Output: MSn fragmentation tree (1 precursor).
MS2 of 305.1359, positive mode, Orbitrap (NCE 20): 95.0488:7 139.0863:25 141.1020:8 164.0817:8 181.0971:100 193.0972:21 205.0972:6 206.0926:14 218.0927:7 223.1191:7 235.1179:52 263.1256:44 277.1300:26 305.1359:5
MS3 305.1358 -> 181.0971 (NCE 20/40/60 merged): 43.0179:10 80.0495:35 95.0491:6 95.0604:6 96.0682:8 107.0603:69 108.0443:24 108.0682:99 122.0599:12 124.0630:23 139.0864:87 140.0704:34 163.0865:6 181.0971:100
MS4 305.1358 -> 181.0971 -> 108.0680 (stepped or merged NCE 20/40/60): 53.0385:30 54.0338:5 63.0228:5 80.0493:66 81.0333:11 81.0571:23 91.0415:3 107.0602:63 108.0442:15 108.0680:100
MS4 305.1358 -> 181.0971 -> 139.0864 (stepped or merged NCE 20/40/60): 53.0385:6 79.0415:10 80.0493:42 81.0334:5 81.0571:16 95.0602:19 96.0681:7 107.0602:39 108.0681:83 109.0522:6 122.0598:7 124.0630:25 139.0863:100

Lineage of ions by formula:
C13H17N6O3+ -(C4H4N4O)-> C9H13N2O2+ -(C3H5O2)-> C6H8N2+
C13H17N6O3+ -(C4H4N4O)-> C9H13N2O2+ -(C2H2O)-> C7H11N2O+
Ionization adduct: [M+H]+
Determine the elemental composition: C13H16N6O3
Structure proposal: COc1ccc(NC(C)=O)cc1NC(=O)CCn1cnnn1
